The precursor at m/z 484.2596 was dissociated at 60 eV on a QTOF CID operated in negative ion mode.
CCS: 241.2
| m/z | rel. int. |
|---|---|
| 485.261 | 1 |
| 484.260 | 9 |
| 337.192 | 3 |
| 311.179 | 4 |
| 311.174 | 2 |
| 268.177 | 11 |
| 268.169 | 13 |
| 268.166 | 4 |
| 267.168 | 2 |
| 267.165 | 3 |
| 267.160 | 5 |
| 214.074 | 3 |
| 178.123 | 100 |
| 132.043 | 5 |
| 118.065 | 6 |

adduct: [M-H]-
formula: C30H35N3O3
smiles: O=C(NC1CCN(Cc2ccccc2)C1=O)c1ccc(CNC(=O)C23CC4CC(CC(C4)C2)C3)cc1
